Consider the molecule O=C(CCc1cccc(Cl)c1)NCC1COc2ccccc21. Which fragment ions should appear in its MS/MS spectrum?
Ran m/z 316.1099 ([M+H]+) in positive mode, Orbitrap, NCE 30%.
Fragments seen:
m/z	I	assignment
44.0493	4	C2H6N+
56.0492	5	C3H6N+
105.0696	5	C8H9+
107.0489	9	C7H7O+
133.0646	100	C9H9O+
139.0308	28	C8H8Cl+
150.0913	37	C9H12NO+
167.0258	8	C9H8ClO+
184.0526	3	C9H11ClNO+
316.1108	3	C18H19ClNO2+
